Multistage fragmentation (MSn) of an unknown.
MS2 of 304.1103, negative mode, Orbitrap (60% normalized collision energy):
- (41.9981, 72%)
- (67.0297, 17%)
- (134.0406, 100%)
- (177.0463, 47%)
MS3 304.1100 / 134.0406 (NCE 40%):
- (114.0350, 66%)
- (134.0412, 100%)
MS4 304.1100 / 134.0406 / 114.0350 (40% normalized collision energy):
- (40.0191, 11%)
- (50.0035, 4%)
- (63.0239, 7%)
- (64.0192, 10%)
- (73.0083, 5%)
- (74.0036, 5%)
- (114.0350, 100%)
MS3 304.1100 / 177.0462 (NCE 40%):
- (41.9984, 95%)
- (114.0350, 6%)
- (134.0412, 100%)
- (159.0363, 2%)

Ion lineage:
C15H15FN3O3-, minus C7H10N2O3 gives C8H5FN-, minus FH gives C8H4N-
ADDUCT: [M-H]-
FORMULA: C15H16FN3O3
SMILES: NC(=O)C1(O)CCN(C(=O)c2cc3c(F)cccc3[nH]2)CC1
